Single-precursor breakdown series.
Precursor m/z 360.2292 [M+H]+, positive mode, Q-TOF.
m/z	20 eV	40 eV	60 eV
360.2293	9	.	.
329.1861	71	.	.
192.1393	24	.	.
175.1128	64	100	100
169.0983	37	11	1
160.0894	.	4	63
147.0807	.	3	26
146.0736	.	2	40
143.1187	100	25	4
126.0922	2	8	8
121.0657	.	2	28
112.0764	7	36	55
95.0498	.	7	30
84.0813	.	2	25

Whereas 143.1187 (C7H15N2O+) is the most intense fragment under gentle conditions, 175.1128 (C12H15O+) prevails under harsh ones.
{"fragments": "329.1861 C19H25N2O3+, 192.1393 C12H18NO+, 175.1128 C12H15O+, 169.0983 C8H13N2O2+, 160.0894 C9H10N3+, 147.0807 C10H11O+, 146.0736 C8H8N3+, 143.1187 C7H15N2O+", "formula": "C20H29N3O3", "smiles": "CNC(=O)C1CCCC1NC(=O)NCC1CCCc2cc(OC)ccc21"}
